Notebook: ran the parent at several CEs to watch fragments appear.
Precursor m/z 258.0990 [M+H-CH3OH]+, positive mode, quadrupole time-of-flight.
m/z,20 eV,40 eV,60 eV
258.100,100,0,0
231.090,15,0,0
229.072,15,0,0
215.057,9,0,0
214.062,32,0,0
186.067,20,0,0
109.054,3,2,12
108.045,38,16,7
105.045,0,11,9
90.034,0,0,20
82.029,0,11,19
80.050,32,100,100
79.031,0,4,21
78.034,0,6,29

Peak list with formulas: 231.090 C11H11N4O2+, 229.072 C11H9N4O2+, 186.067 C10H8N3O+, 108.045 C6H6NO+, 105.045 C6H5N2+, 90.034 C6H4N+, 78.034 C5H4N+. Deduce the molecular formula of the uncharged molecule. C13H15N5O3. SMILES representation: Cc1ccnc(NCc2cc3n(n2)CCCO3)c1[N+](=O)[O-].
